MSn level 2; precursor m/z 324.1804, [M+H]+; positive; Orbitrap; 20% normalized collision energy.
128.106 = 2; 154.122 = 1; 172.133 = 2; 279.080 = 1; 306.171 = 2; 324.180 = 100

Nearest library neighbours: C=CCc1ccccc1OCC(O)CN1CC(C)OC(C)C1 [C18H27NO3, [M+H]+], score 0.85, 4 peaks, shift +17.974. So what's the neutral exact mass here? 323.1733. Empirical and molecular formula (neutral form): C17H25NO5. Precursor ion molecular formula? C17H26NO5+. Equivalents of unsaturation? 6. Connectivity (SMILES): COC(=O)c1ccc(OCC(O)CN2CC(C)OC(C)C2)cc1.
